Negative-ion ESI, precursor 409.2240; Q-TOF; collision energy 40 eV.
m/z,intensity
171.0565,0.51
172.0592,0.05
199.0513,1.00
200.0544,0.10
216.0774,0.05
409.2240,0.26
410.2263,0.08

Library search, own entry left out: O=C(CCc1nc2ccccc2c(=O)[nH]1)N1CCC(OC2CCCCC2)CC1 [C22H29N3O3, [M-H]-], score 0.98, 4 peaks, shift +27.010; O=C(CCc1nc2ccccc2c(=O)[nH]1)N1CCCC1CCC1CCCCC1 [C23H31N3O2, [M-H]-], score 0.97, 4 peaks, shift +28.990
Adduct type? [M-H]-
Deduce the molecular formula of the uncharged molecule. C23H30N4O3
Can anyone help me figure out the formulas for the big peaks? 216.0774 C11H10N3O2-; 199.0513 C11H7N2O2-; 171.0565 C10H7N2O-
Groups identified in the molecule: amide, benzene ring, piperidine, pyrimidine
Top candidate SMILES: O=C(CCc1nc2ccccc2c(=O)[nH]1)N1CCC(C(=O)N2CCCCCC2)CC1
